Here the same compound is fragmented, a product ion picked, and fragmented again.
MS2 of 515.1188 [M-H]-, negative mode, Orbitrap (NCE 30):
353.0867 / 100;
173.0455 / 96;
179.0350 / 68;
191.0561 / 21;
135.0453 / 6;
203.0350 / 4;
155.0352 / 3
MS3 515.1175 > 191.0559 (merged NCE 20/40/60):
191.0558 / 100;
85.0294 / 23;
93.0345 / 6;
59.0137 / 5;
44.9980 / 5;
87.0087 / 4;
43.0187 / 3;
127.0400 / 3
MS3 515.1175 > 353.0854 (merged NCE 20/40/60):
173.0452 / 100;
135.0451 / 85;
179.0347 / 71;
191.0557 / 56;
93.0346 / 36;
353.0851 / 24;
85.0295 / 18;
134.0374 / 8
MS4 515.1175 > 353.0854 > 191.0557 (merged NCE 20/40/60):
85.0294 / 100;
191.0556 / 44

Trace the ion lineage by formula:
C25H23O12- -(C18H12O6)-> C7H11O6-
C25H23O12- -(C9H6O3)-> C16H17O9- -(C9H6O3)-> C7H11O6-
1. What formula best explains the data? C25H24O12
2. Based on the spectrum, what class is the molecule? Organic oxygen compounds > Organooxygen compounds > Alcohols and polyols
3. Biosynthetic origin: Shikimates and Phenylpropanoids / Phenylpropanoids (C6-C3) / Cinnamic acids and derivatives
4. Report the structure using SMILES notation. O=C(C=Cc1ccc(O)c(O)c1)OC1CC(O)(C(=O)O)CC(O)C1OC(=O)C=Cc1ccc(O)c(O)c1
